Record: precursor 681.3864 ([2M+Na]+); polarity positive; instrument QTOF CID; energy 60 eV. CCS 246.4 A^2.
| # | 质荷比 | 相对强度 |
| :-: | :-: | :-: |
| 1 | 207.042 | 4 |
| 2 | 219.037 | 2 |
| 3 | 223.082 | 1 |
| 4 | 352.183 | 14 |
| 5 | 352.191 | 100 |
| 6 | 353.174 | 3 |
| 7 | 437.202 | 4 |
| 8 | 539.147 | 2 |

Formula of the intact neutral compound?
C20H27NO3
Product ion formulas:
207.042 C12H8NaO2+
Groups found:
amide, methoxy, benzene ring, morpholine
Predicted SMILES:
C(c1cccc(OC)c1)C1(C(=O)N2CCOCC2)CC2CCC1C2
